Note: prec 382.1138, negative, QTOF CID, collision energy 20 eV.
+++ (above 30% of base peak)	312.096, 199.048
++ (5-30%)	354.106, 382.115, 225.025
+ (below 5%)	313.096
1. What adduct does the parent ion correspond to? [M-H]-
2. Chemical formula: C16H16F3N5O3
3. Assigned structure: CC(=O)Nc1ccc(C(F)(F)F)cc1NC(=O)c1cn(C2CCOC2)nn1
4. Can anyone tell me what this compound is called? N-[2-acetamido-5-(trifluoromethyl)phenyl]-1-(oxolan-3-yl)-1H-1,2,3-triazole-4-carboxamide
